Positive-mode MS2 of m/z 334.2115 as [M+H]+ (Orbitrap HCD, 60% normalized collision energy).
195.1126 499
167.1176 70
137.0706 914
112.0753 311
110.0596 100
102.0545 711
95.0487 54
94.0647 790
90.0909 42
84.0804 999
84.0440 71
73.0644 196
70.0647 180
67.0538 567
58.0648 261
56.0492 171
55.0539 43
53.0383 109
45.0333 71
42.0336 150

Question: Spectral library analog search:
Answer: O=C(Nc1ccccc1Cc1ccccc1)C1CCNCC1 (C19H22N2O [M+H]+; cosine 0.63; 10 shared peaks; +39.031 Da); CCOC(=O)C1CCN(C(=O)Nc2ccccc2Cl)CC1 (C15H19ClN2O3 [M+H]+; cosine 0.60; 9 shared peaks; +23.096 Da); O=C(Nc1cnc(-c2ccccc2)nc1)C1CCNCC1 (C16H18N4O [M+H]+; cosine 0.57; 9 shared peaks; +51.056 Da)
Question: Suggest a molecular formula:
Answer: C18H27N3O3
Question: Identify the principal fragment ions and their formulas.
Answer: 195.1126 C10H15N2O2+; 137.0706 C7H9N2O+; 112.0753 C6H10NO+; 102.0545 C4H8NO2+; 94.0647 C6H8N+; 84.0804 C5H10N+; 67.0538 C5H7+; 58.0648 C3H8N+
Question: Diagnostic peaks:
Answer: 84.0804 = tetrahydropyridinium (piperidine type)
Question: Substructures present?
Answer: amide, methoxy, urea, benzene ring, piperidine
Question: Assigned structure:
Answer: C1CC(C(=O)NC(C)COC)CN(C(=O)Nc2cccc(C)c2)C1
